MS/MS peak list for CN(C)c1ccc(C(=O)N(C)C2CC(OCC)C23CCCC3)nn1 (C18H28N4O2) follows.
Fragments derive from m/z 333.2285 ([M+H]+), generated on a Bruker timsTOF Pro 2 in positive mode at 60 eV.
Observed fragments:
INTENSE [30-100%]: m/z 77.0386 [C6H5+] / 79.0415 / 79.0542 [C6H7+] / 91.0546 [C7H7+] / 94.0655 [C6H8N+]
MODERATE [5-30%]: m/z 80.0369 [C4H4N2+] / 81.0444 [C4H5N2+] / 81.0700 [C6H9+] / 93.0449 [C5H5N2+] / 95.0607 / 105.0704 [C8H9+] / 122.0601 [C7H8NO+] / 122.0713 [C6H8N3+] / 150.0666 [C7H8N3O+]
FAINT [0-5%]: m/z 65.0390 [C5H5+] / 66.0336 [C4H4N+] / 67.0538 [C5H7+] / 107.0477 [C7H7O+] / 107.0854 [C8H11+] / 124.0870 [C6H10N3+]
